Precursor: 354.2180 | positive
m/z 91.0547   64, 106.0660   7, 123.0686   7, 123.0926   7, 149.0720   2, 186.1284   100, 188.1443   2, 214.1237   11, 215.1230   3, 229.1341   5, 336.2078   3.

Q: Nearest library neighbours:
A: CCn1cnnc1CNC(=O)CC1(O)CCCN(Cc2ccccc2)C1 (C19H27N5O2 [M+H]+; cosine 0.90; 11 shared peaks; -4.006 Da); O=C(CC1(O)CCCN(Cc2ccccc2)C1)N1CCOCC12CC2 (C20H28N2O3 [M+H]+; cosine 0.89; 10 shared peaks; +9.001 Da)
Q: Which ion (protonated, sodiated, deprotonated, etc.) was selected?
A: [M+H]+
Q: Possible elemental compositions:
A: C21H27N3O2 (+1.1 ppm), C15H32ClN3O4 (+7.3 ppm), C19H26F3N3 (+8.0 ppm); 31 CHNOPSFCl formulas within 10 ppm
Q: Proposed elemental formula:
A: C21H27N3O2
Q: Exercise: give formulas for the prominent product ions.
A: 214.1237 C14H16NO+; 186.1284 C13H16N+; 123.0686 C7H9NO+; 106.0660 C7H8N+; 91.0547 C7H7+
Q: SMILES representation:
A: Cc1cccnc1CNC(=O)CC1(O)CCCN(Cc2ccccc2)C1
Q: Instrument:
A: Bruker timsTOF Pro 2
Q: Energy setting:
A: 40 eV
Q: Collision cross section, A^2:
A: 189.6
